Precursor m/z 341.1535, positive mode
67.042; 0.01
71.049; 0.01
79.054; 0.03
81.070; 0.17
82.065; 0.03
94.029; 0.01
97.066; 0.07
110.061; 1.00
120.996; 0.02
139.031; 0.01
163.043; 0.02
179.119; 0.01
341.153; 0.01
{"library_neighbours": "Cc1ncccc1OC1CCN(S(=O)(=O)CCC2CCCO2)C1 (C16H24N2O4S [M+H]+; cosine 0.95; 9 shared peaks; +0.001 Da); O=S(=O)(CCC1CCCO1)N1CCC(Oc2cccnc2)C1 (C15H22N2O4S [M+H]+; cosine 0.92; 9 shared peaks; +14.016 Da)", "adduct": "[M+H]+", "formula": "C16H24N2O4S", "fragments": "110.061 C6H8NO+; 97.066 C6H9O+; 81.070 C6H9+; 79.054 C6H7+", "groups": "sulfonamide; pyridine; pyrrolidine", "smiles": "Cc1ccc(OC2CCN(S(=O)(=O)CCC3CCCO3)C2)cn1", "name": "2-methyl-5-({1-[2-(oxolan-2-yl)ethanesulfonyl]pyrrolidin-3-yl}oxy)pyridine", "instrument": "Bruker timsTOF Pro 2", "collision_energy": "40 eV", "ccs": "178.7"}
